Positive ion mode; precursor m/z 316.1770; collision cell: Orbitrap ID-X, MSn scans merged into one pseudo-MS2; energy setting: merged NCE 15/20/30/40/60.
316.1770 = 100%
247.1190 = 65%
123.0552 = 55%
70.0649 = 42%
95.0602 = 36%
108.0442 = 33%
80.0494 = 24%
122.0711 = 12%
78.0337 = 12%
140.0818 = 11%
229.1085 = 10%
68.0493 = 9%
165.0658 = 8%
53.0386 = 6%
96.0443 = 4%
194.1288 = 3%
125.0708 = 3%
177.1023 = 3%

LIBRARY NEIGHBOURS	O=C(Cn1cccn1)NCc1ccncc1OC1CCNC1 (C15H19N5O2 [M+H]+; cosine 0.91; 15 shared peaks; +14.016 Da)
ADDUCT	[M+H]+
FORMULA	C16H21N5O2
PRECURSOR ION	C16H22N5O2+
FRAGMENTS	247.1190 C12H15N4O2+, 123.0552 C6H7N2O+, 122.0711 C6H8N3+, 108.0442 C6H6NO+, 95.0602 C5H7N2+, 80.0494 C5H6N+, 78.0337 C5H4N+, 70.0649 C4H8N+
GROUPS	amide, secondary amine, pyridine, pyrrolidine, pyrazole
SMILES	Cc1cnn(CC(=O)NCc2ccncc2OC2CCNC2)c1
NAME	2-(4-methyl-1H-pyrazol-1-yl)-N-({3-[(3S)-pyrrolidin-3-yloxy]pyridin-4-yl}methyl)acetamide
